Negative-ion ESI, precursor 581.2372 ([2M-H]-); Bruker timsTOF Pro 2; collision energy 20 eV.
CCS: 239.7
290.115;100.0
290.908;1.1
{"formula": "C14H17N3O4"}
